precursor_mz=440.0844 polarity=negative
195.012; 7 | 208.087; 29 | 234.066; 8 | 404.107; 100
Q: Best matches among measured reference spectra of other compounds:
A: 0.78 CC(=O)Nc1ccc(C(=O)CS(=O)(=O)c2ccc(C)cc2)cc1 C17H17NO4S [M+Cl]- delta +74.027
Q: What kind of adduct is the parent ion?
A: [M+Cl]-
Q: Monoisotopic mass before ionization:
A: 405.1147
Q: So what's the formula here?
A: C22H19N3O3S
Q: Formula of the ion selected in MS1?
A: C22H19ClN3O3S-
Q: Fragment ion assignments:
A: 404.107 C22H18N3O3S-; 208.087 C13H10N3-; 195.012 C9H7O3S-
Q: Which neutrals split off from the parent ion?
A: ClH (hydrogen chloride) to 404.107
Q: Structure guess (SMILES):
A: c1(C(=O)Nc2ccccc2-c2nc3ccccc3[nH]2)ccccc1S(=O)(=O)CC
Q: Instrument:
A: Orbitrap ID-X
Q: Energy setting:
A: NCE 20
